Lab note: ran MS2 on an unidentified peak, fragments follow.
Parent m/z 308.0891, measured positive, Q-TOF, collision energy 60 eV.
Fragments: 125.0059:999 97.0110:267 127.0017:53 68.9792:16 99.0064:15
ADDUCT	[M+H]+
FORMULA	C14H17N3OS2
NAME	1-(4-methyl-1,3-thiazol-2-yl)-4-(3-methylthiophene-2-carbonyl)piperazine
SMILES	Cc1csc(N2CCN(C(=O)c3sccc3C)CC2)n1
